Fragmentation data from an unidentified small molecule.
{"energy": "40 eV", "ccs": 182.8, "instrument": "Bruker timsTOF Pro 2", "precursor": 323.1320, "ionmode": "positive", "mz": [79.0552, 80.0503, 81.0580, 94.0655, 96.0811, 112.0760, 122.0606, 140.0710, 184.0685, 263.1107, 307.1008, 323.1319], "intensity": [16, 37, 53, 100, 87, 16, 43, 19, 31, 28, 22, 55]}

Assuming [M+H]+, subtracting the adduct gives 323.1320 - 1.0073 = 322.1247 Da for the neutral.
Taking C15H16F2N4O2 from the 50 candidates at 10 ppm (+1.8 ppm error, RDBE 9).
Key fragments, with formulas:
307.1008 C14H13F2N4O2+, loss of CH4
263.1107 C13H13F2N4+, loss of C2H4O2
So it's CC(C)c1nc(C=Cc2cnn(CC(F)F)c2)ncc1C(=O)O, which fits C15H16F2N4O2.
